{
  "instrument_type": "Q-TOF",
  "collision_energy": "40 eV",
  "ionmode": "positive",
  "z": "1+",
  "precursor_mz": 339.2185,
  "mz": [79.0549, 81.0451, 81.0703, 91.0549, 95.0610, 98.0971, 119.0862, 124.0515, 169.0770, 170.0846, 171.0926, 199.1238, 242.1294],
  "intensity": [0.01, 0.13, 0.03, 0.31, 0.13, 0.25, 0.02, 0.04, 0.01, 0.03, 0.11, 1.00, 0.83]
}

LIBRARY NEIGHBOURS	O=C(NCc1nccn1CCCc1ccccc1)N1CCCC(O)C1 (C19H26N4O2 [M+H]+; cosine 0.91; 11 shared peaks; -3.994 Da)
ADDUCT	[M+H]+
NEUTRAL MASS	338.2107
FORMULA	C20H26N4O
SMILES	O=C(NCc1nccn1CCCc1ccccc1)N1CC2CCC1C2
